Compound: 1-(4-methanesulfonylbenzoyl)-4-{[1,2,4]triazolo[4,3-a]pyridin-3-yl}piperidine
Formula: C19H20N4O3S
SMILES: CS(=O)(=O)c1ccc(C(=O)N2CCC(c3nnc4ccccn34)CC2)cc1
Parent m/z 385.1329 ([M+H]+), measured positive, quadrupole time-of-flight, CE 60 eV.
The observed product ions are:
large (over 30%): 121.029	183.013 | medium (5 to 30%): 93.034	104.026	93.045	92.026 | small (up to 5%): 120.021	278.153	120.056	155.016
Collision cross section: 193.7
